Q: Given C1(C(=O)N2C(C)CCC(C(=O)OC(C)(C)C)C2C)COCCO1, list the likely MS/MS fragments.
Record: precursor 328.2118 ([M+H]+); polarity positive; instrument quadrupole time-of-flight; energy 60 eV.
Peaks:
- 69.070 | 33
- 70.066 | 41
- 72.081 | 87
- 73.065 | 38
- 81.070 | 36
- 83.051 | 25
- 84.082 | 91
- 87.045 | 719
- 93.070 | 45
- 95.086 | 275
- 96.081 | 91
- 97.065 | 42
- 97.102 | 38
- 112.113 | 999
- 140.108 | 599
- 158.119 | 135
